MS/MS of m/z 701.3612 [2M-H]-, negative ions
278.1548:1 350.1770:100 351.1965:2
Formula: C19H26FNO4. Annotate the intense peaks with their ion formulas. 350.1770 C19H25FNO4-. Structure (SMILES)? CC(CCc1ccccc1F)C(=O)N(CCC(=O)O)C1CCOCC1. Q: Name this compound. 3-[4-(2-fluorophenyl)-2-methyl-N-(oxan-4-yl)butanamido]propanoic acid. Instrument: Bruker timsTOF Pro 2. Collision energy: 20 eV. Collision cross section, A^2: 265.3.
